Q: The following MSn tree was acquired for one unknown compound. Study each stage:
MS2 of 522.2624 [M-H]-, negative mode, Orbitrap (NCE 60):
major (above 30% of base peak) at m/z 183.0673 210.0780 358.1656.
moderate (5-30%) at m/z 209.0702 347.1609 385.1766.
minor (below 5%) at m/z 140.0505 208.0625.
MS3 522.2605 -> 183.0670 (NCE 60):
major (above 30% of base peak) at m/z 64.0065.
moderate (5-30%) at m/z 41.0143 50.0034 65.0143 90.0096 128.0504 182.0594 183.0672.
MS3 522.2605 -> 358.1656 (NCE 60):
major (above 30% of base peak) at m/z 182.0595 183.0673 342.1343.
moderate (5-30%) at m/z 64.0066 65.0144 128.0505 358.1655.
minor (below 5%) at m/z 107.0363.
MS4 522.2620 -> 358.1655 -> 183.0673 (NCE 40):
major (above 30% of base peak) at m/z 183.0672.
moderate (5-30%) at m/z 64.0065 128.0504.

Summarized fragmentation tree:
C30H32N7O2- -(C20H25N3O2)-> C10H7N4-
1. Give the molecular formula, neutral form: C30H33N7O2
2. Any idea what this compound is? Discontinued See A191400
3. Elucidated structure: C=CC(=O)N1CCCC(n2nc(-c3cccc(C(=O)Nc4ccc(C(C)C)c(C)c4)c3)c3c(N)ncnc32)C1
